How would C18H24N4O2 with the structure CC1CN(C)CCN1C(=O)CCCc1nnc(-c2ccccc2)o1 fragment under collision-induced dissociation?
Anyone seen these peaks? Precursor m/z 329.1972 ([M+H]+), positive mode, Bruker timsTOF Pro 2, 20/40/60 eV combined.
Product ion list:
77.039 = 4 C6H5+ | 104.050 = 3 | 105.034 = 13 | 115.124 = 7 C6H15N2+ | 119.062 = 4 C7H7N2+ | 130.066 = 3 | 187.088 = 45 C11H11N2O+ | 215.082 = 100 C12H11N2O2+ | 329.198 = 42 C18H25N4O2+
CCS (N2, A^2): 175.5
